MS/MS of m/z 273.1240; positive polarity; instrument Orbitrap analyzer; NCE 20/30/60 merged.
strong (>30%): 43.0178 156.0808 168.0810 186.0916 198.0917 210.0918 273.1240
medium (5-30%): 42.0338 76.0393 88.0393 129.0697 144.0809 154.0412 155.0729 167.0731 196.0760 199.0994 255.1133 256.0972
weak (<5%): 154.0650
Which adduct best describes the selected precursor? [M+H]+. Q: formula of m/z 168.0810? C12H10N+. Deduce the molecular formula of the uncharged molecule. C15H16N2O3. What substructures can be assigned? carboxylic acid, ketone, primary amine, aniline nitrogen, benzene ring. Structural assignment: CC(=O)c1ccc2cc(NCC(N)C(=O)O)ccc2c1. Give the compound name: L-ANAP.
